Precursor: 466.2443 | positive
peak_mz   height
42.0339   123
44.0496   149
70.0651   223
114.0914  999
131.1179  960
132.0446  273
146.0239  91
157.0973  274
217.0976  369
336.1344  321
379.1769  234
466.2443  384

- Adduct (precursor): [M+H]+
- Give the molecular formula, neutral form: C25H31N5O4
- Write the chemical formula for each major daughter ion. 379.1769 C21H23N4O3+, 336.1344 C19H18N3O3+, 217.0976 C12H13N2O2+, 157.0973 C7H13N2O2+, 132.0446 C8H6NO+, 131.1179 C6H15N2O+, 114.0914 C6H12NO+, 70.0651 C4H8N+
- What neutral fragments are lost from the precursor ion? C4H9NO (morpholine) to 379.1769
- Structural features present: ketone; tertiary amine; urea; benzene ring; pyridine; morpholine
- Inferred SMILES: O=C(C=Cc1cccc(N2CCOCC2)n1)c1ccc(NC(=O)NCCN2CCOCC2)cc1
- Which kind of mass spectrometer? Orbitrap ID-X, MSn scans merged into one pseudo-MS2
- CE: NCE 20/30/40/60 merged
